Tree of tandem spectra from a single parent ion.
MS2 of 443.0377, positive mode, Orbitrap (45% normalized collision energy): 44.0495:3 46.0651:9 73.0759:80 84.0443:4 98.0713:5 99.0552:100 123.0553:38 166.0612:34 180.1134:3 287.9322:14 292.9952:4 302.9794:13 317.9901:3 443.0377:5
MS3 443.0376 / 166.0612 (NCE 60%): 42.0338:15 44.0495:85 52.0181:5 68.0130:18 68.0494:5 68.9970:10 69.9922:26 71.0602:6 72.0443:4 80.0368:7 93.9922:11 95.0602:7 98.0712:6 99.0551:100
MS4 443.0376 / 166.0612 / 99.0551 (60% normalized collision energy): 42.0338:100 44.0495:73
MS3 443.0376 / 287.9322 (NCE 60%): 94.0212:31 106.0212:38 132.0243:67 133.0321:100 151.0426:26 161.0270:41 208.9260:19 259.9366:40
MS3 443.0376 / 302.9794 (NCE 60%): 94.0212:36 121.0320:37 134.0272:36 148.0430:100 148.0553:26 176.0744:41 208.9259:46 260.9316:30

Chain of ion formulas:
C16H17FIN4O2+, minus C9H9FIN gives C7H8N3O2+
Adduct	[M+H]+
Formula	C16H16FIN4O2
Smiles	CN(C)C=Nc1cc(=O)n(C2CC2)c(=O)n1-c1ccc(I)cc1F
